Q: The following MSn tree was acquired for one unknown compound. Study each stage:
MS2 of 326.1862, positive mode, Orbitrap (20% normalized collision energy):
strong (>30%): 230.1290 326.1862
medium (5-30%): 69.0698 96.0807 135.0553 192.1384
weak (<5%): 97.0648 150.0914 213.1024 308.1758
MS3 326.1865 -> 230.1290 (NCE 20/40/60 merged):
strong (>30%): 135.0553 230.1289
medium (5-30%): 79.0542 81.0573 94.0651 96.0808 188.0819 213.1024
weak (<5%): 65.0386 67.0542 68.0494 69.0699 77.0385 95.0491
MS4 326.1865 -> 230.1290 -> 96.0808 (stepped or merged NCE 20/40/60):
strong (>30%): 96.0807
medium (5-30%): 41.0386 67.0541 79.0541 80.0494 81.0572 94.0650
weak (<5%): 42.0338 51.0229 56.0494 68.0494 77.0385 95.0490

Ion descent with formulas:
C19H24N3O2+ -(C6H8O)-> C13H16N3O+ -(C7H6N2O)-> C6H10N+
Q: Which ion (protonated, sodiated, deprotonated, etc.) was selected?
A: [M+H]+
Q: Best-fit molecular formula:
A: C19H23N3O2
Q: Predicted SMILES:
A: c12ccccc1nc(NC13CCC1CN(C(=O)C1CCCC1)C3)o2
